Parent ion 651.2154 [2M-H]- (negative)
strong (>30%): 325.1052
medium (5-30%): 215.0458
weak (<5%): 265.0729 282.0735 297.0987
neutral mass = 326.1127
formula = C15H14N6O3
fragments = 325.1052 C15H13N6O3-
smiles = c1ccc(NC(=O)c2ccnn2C)cc1-n1cc(C(=O)OC)nn1
instrument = Bruker timsTOF Pro 2
collision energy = 40 eV
